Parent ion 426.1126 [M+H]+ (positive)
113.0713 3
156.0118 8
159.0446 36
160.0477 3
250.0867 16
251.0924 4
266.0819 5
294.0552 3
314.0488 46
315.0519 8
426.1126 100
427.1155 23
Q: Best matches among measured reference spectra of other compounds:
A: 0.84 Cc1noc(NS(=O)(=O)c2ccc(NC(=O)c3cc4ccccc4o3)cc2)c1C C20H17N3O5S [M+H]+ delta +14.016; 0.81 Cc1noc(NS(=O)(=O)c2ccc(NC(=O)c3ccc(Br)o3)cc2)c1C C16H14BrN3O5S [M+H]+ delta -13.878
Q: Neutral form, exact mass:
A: 425.1045
Q: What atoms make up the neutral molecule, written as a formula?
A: C21H19N3O5S
Q: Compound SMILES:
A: Cc1noc(NS(=O)(=O)c2ccc(NC(=O)c3oc4ccccc4c3C)cc2)c1C
Q: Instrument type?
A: Bruker timsTOF Pro 2
Q: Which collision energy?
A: 20 eV
Q: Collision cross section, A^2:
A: 196.9
